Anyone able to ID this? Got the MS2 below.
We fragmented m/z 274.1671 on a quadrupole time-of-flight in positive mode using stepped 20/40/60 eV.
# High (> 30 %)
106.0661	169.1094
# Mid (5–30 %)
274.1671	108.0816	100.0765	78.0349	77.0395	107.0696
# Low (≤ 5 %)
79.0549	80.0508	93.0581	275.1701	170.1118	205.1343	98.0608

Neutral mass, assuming [M+H]+: 274.1671 - 1.0073 = 273.1598 Da.
Q: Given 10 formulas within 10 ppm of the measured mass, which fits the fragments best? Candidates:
C11H20FN5O2 -1.0 ppm, 98%
C14H19N5O +3.2 ppm, 96%
C11H23N5OS -9.2 ppm, 95%
Coverage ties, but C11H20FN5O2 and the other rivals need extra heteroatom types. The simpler C14H19N5O is right (+3.2 ppm; RDBE 8).
Fragment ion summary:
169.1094 C7H13N4O+, loss of C7H7N
108.0816 C7H10N+, loss of C7H10N4O
106.0661 C7H8N+, loss of C7H12N4O
100.0765 C5H10NO+, loss of C9H10N4; methylene-morpholinium
80.0508 C5H6N+, loss of C9H14N4O
78.0349 C5H4N+, loss of C9H16N4O
77.0395 C6H5+, loss of C8H15N5O
Pieces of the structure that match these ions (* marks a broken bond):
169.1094 *N1CCOC(Cn2ccnn2)C1
108.0816 *C(C)c1cccnc1
106.0661 *C(C)c1cccnc1
100.0765 *CC1CN(*)CCO1
Confirmed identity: 4-[1-(pyridin-3-yl)ethyl]-2-[(1H-1,2,3-triazol-1-yl)methyl]morpholine, C14H19N5O, CC(c1cccnc1)N1CCOC(Cn2ccnn2)C1
